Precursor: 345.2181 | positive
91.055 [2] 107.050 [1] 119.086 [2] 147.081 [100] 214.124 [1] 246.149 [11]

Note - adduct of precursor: [M+H]+. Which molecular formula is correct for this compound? C20H28N2O3. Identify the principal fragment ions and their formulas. 246.149 C15H20NO2+; 147.081 C10H11O+. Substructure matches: amide, methoxy, tertiary amine, benzene ring, pyrrolidine. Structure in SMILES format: C1CCCN1C(=O)C1CC(OC)CN1CCc1ccc2c(c1)CCO2. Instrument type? Bruker timsTOF Pro 2. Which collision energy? 40 eV. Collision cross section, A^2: 181.3.
